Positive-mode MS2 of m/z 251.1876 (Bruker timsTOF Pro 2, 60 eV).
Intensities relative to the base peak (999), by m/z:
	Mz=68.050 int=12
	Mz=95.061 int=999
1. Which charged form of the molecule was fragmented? [M+H]+
2. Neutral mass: 250.1794
3. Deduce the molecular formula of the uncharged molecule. C13H22N4O
4. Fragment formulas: 95.061 C5H7N2+
5. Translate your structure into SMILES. CCCC1(C)C(=O)NCCN1Cc1ccn(C)n1
6. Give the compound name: 3-methyl-4-[(1-methyl-1H-pyrazol-3-yl)methyl]-3-propylpiperazin-2-one
